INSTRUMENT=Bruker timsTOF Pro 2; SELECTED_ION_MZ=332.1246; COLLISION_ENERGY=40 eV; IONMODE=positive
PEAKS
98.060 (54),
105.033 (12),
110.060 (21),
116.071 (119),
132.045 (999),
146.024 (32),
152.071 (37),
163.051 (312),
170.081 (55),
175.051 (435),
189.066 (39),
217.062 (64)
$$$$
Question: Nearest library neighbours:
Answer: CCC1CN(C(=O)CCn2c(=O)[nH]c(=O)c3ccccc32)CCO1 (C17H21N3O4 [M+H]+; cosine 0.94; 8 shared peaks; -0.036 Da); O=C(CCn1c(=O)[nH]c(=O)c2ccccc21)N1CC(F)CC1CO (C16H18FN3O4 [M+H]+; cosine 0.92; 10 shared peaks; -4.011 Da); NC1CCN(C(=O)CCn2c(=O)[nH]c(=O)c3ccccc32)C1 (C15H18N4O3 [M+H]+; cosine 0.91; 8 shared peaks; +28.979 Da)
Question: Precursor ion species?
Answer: [M+H]+
Question: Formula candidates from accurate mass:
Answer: C16H17N3O5 (+1.5 ppm), C19H22ClNS (+3.5 ppm), C10H18N7O4P (+4.6 ppm), C15H18N5O2P (-7.5 ppm); 57 CHNOPSFCl formulas within 10 ppm
Question: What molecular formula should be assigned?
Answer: C16H17N3O5
Question: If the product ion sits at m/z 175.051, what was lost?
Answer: C7H11NO3
Question: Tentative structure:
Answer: O=C(O)C1CCN(C(=O)CCn2c(=O)[nH]c(=O)c3ccccc32)C1
